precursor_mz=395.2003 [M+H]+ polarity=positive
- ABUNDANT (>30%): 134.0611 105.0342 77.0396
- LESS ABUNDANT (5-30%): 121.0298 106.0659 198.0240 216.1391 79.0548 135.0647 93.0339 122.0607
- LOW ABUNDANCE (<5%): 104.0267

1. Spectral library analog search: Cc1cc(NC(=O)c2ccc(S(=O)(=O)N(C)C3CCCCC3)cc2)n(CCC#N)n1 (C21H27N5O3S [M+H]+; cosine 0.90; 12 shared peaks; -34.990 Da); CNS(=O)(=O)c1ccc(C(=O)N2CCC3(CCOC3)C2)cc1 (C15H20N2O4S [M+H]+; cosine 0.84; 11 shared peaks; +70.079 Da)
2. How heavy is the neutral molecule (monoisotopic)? 394.1926
3. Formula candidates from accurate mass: C20H30N2O4S (+1.0 ppm), C18H32FO6P (+2.5 ppm), C15H25F3N6O3 (-2.5 ppm), C23H29F3S (-3.0 ppm), C11H27N10O4P (-6.1 ppm); 87 CHNOPSFCl formulas within 10 ppm
4. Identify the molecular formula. C20H30N2O4S
5. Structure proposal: CC1CN(C(=O)c2ccc(S(=O)(=O)N(C)C3CCCCC3)cc2)CCCO1
6. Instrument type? Bruker timsTOF Pro 2
7. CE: 60 eV
8. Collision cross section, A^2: 202.7
